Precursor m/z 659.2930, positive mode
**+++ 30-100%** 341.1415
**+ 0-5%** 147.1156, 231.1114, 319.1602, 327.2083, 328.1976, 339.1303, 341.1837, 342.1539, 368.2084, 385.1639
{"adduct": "[2M+Na]+", "formula": "C16H22N4OS", "groups": "amide, thioether, benzene ring", "smiles": "Cc1nnc(SCc2ccc(C(C)(C)C)cc2)n1CC(N)=O", "name": "2-(3-{[(4-tert-butylphenyl)methyl]sulfanyl}-5-methyl-4H-1,2,4-triazol-4-yl)acetamide", "instrument": "Bruker timsTOF Pro 2", "collision_energy": "stepped 20/40/60 eV", "ccs": "251.3"}
